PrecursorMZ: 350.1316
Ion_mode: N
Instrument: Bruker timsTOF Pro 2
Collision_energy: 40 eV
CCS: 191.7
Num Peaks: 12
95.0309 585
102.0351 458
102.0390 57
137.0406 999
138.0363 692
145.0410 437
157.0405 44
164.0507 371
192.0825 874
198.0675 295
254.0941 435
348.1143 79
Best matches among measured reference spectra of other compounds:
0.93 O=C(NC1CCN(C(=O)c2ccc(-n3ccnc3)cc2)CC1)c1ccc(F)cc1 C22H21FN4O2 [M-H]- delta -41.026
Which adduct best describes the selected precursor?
[M-H]-
How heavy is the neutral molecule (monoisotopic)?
351.1383
Possible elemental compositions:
C20H18FN3O2 (+1.6 ppm), C12H25N5O3S2 (-2.9 ppm), C17H19F6N (-9.4 ppm); 68 CHNOPSFCl formulas within 10 ppm
Which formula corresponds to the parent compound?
C20H18FN3O2
Parent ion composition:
C20H17FN3O2-
Major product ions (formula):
254.0941 C14H12N3O2-, 198.0675 C11H8N3O-, 192.0825 C11H11FNO-, 145.0410 C8H5N2O-, 138.0363 C7H5FNO-, 137.0406 C8H6FO-, 102.0351 C7H4N-, 95.0309 C6H4F-
Tentative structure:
N#Cc1cccc(C(=O)N2CCC(NC(=O)c3ccc(F)cc3)CC2)c1
What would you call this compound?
N-[1-(3-cyanobenzoyl)piperidin-4-yl]-4-fluorobenzamide
